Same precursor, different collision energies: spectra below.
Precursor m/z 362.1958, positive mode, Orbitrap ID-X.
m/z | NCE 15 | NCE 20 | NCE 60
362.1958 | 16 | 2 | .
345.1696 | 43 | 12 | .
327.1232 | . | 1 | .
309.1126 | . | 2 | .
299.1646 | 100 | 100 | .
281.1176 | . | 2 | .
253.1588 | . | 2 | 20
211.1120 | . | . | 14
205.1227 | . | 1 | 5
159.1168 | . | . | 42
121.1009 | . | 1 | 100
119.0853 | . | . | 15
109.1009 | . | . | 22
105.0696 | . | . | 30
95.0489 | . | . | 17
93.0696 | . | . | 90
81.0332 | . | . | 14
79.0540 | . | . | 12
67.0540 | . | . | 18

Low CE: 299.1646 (C19H23O3+) most intense. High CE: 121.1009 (C9H13+) most intense.
Adduct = [M+NH4]+
Fragments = 345.1696 C20H25O5+, 299.1646 C19H23O3+, 253.1588 C18H21O+, 211.1120 C15H15O+, 159.1168 C12H15+, 121.1009 C9H13+, 119.0853 C9H11+, 109.1009 C8H13+
Formula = C20H24O5
Class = Delta valerolactones
Np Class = Terpenoids; Diterpenoids; Halimane diterpenoids
Smiles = CC1CCC2(C)C3(C)CCC2(OC3=O)C12CC(c1ccoc1)OC2=O
Name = Isochiliolide lactone
Reported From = Conyza schimperi, Conyza pyrrhopappa, Conyza aegyptiaca
